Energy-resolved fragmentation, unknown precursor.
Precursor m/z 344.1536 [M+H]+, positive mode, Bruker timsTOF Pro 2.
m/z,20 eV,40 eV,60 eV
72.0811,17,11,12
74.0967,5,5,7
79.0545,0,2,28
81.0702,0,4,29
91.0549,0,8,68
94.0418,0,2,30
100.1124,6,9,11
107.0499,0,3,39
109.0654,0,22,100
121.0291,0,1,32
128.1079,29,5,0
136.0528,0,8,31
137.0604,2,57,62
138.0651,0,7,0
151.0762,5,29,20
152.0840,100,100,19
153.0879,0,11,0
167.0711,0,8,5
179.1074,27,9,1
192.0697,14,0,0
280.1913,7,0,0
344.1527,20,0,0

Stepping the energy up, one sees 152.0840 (C9H12O2+) lose its lead to 109.0654 (C7H9O+).
1. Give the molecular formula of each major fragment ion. 192.0697 C7H14NO3S+, 152.0840 C9H12O2+, 151.0762 C9H11O2+, 137.0604 C8H9O2+, 136.0528 C8H8O2+, 128.1079 C7H14NO+, 109.0654 C7H9O+, 107.0499 C7H7O+
2. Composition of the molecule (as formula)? C16H25NO5S
3. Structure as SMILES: CCN(CC)C(=O)C(C)S(=O)(=O)c1cc(OC)c(OC)cc1C
